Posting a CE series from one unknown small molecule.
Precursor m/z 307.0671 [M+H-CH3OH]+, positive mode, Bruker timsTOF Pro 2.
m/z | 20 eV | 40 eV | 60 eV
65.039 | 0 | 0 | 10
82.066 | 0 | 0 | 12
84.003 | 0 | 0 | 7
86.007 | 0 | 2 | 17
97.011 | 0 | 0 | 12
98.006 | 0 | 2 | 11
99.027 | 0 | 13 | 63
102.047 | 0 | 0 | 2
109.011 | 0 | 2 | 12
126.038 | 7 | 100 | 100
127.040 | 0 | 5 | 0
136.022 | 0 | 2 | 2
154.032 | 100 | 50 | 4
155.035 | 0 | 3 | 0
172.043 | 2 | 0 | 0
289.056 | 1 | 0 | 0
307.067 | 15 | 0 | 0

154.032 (C7H8NOS+) is most intense at low collision energy but is overtaken by 126.038 (C6H8NS+) at high collision energy.
1. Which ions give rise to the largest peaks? 154.032 C7H8NOS+; 126.038 C6H8NS+; 109.011 C6H5S+; 97.011 C5H5S+; 86.007 C3H4NS+
2. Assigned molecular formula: C16H19ClN2O2S
3. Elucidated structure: COC(CNC(=O)c1ncsc1C(C)C)c1ccc(Cl)cc1
